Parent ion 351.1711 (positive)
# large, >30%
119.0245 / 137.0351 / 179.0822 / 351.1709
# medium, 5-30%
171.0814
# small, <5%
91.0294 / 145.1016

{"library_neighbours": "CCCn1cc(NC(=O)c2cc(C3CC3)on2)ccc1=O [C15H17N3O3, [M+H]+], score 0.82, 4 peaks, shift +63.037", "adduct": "[M+H]+", "formula": "C21H22N2O3", "precursor_ion": "C21H23N2O3+", "rdbe": "12", "smiles": "o1cc(CC(=O)Nc2ccc(=O)n(CCC)c2)c2cc3c(cc12)CCC3", "instrument": "Bruker timsTOF Pro 2", "collision_energy": "stepped 20/40/60 eV", "ccs": "192.5"}
